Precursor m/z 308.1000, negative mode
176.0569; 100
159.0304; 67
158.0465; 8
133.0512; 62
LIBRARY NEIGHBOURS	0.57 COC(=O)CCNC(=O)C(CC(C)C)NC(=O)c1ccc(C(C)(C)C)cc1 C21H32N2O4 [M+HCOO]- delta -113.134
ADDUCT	[M-H]-
NEUTRAL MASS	309.1073
CANDIDATE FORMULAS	C12H15N5O5 (-0.1 ppm), C12H23NO4S2 (+1.4 ppm), C15H20ClN3S (+2.0 ppm), C13H22ClFNO2P (+3.9 ppm); 20 CHNOPSFCl formulas within 5 ppm
FORMULA	C12H15N5O5
FRAGMENTS	133.0512 C5H9O4-
NP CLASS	Carbohydrates / Nucleosides
GROUPS	amide, alcohol, pyrimidine
SMILES	NC(=O)c1cn(C2OC(CO)C(O)C2O)c2ncnc(N)c12
NAME	sangivamycin
INSTRUMENT	Orbitrap ID-X
COLLISION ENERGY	NCE 60%
